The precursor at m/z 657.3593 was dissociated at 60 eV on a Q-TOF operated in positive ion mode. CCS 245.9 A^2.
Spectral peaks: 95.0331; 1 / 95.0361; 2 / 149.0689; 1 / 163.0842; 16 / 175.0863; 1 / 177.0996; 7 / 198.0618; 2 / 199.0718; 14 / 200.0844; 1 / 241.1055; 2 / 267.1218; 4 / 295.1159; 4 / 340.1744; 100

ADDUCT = [2M+Na]+
NEUTRAL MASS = 317.1852
PRECURSOR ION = C32H46N10NaO4+
FRAGMENTS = 340.1744 C16H23N5NaO2+; 267.1218 C13H16N4NaO+; 177.0996 C8H14N2NaO+; 163.0842 C7H12N2NaO+
FORMULA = C16H23N5O2
RDBE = 8
GROUPS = amide; tertiary amine; pyrrolidine; pyrazole
SMILES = Cc1c(-c2cc(CN3CCCC3C(=O)N(C)C)on2)cnn1C
